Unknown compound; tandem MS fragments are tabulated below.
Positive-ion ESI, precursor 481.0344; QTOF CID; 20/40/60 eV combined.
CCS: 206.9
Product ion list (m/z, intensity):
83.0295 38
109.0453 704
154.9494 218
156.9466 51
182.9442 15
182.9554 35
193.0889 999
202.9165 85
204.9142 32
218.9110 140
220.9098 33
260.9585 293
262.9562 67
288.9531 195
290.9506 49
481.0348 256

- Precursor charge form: [M+H]+
- What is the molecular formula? C19H18BrFN4O3S
- Give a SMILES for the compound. O=C(CCCS(=O)(=O)c1cccc(Br)c1)Nc1ncn(Cc2cccc(F)c2)n1
